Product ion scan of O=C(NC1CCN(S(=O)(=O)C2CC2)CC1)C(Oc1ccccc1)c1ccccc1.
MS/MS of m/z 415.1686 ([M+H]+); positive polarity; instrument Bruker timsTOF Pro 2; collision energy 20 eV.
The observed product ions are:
intense (above 30% of base peak): 293.133; 321.127; 186.059; 188.074 | moderate (5-30%): 205.101; 183.081; 134.028; 415.169 | faint (below 5%): 146.097
CCS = 196.1
